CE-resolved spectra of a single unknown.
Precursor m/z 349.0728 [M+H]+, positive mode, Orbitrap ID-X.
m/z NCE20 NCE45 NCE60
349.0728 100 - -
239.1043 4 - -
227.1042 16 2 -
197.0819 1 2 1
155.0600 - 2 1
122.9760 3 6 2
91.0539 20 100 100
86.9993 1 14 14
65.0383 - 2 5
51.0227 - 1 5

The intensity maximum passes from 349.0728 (C15H15Cl2N6+) at low energy to 91.0539 (C7H7+) at high energy.
Question: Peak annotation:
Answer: 227.1042 C11H11N6+; 91.0539 C7H7+; 86.9993 C4H4Cl+
Question: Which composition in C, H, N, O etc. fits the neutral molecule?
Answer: C15H14Cl2N6
Question: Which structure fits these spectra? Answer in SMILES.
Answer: c1ccccc1Cn1nnc2c(NCC3CC3(Cl)Cl)ncnc21
